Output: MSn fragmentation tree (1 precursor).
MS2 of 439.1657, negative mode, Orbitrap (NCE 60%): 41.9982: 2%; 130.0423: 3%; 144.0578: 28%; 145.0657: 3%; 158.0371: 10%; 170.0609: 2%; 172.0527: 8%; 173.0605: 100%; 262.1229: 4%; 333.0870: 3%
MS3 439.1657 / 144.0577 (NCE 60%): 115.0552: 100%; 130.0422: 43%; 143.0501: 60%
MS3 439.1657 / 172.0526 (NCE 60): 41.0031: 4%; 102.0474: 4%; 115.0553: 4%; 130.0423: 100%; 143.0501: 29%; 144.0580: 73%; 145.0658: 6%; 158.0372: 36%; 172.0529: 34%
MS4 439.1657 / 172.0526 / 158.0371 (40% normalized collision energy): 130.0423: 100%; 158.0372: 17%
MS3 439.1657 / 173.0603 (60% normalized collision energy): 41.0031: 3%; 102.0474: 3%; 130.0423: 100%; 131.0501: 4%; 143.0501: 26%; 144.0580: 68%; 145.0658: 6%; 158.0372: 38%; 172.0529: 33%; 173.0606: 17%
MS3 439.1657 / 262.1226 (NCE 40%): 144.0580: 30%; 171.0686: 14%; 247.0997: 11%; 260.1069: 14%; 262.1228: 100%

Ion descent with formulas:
C27H23N2O4-, minus C17H15N2O3 gives C10H8O-
C27H23N2O4-, minus C16H15N2O2 gives C11H8O2-, minus CH2 gives C10H6O2-
C27H23N2O4-, minus C16H14N2O2 gives C11H9O2-
C27H23N2O4-, minus C9H7NO3 gives C18H16NO-
Adduct: [M-H]-
Formula: C27H24N2O4
Smiles: Cc1cc(O)cc(C)c1C=C1C(=O)N(Cc2ccccc2)C(=O)N(Cc2ccccc2)C1=O
